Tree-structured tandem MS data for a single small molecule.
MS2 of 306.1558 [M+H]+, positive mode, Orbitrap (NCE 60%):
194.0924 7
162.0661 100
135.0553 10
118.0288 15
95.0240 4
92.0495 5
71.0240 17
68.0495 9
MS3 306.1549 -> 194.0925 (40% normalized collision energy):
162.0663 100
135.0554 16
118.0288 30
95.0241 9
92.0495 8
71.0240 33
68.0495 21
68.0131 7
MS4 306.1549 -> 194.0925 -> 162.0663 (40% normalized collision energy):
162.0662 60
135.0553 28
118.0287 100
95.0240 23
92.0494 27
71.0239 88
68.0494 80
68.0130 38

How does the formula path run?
C14H20N5O3+ -(C5H8N2O)-> C9H12N3O2+ -(CH4O)-> C8H8N3O+
1. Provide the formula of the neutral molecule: C14H19N5O3
2. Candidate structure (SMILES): CCOc1cc(N2CC(OC)CC2c2nnc(C)o2)ncn1
